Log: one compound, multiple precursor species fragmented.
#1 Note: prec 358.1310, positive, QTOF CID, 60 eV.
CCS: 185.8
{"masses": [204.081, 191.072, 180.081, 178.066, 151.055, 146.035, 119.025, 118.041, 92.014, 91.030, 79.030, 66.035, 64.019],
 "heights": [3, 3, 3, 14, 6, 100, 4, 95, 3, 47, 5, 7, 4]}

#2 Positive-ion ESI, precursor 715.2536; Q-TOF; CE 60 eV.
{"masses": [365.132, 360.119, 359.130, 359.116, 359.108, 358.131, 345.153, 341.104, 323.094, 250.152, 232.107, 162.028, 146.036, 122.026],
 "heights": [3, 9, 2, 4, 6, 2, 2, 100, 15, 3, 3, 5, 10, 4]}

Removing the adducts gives 357.1237 from 358.1310 as [M+H]+; 357.1232 from 715.2536 as [2M+H]+.
Q: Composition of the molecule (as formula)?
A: C20H15N5O2
Q: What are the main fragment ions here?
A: from the [M+H]+ precursor, 180.081 C13H10N+; 178.066 C13H8N+; 151.055 C12H7+; 146.035 C7H4N3O+; 118.041 C6H4N3+
Q: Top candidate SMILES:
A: NC(=O)c1cnn2c(C(=O)Nc3ccccc3-c3ccccc3)ccnc12
